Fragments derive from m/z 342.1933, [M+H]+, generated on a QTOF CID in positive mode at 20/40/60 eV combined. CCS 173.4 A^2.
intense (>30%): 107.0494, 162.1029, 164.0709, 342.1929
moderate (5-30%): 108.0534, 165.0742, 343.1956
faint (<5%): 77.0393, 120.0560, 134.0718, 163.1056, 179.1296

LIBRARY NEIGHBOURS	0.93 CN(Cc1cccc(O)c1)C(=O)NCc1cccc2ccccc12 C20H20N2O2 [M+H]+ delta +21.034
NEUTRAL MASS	341.1852
FORMULA	C18H23N5O2
PRECURSOR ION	C18H24N5O2+
FRAGMENTS	164.0709 C9H10NO2+; 162.1029 C9H12N3+; 120.0560 C6H6N3+; 107.0494 C7H7O+; 77.0393 C6H5+
DIAGNOSTIC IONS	107.0494 = hydroxybenzyl, 77.0393 = phenyl
SMILES	NC(=O)COc1ccc(CNCC2CCCN2c2cccnn2)cc1
NAME	2-{4-[({[1-(pyridazin-3-yl)pyrrolidin-2-yl]methyl}amino)methyl]phenoxy}acetamide
